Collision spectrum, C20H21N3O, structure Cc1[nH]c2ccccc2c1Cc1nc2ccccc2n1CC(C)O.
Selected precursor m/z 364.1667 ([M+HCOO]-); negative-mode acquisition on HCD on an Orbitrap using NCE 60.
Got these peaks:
strong (>30%): 131.061 [C8H7N2-]
medium (5-30%): 44.998 102.034 [C7H4N-] 117.045 [C7H5N2-] 130.066 [C9H8N-] 142.066 [C10H8N-] 244.087 [C16H10N3-] 258.103 [C17H12N3-] 259.111 260.119 [C17H14N3-] 274.134 [C18H16N3-]
weak (<5%): 175.051
